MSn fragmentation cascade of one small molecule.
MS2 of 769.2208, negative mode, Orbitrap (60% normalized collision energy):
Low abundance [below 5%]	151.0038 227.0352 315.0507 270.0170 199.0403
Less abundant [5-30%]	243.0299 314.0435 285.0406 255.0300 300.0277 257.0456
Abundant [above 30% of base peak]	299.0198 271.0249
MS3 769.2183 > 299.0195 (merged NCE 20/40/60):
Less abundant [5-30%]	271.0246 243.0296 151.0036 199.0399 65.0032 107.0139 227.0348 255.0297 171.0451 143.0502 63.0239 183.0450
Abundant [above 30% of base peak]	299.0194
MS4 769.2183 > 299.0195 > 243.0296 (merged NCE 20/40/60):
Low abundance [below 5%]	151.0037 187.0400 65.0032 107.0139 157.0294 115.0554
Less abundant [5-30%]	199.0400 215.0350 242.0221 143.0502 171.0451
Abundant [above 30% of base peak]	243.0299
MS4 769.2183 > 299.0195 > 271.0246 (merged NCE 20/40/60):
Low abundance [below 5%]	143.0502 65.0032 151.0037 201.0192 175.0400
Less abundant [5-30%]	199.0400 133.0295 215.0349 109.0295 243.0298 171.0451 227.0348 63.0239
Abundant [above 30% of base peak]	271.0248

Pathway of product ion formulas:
C34H41O20- -(C19H34O13)-> C15H7O7- -(C2O2)-> C13H7O5-
C34H41O20- -(C19H34O13)-> C15H7O7- -(CO)-> C14H7O6-
{"adduct": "[M-H]-", "formula": "C34H42O20", "smiles": "COc1cc(-c2oc3cc(O)cc(O)c3c(=O)c2OC2OC(COC3OC(C)C(O)C(O)C3O)C(O)C(O)C2OC2OC(C)C(O)C(O)C2O)ccc1O", "name": "Typhaneoside", "reported_from": "Calendula officinalis"}
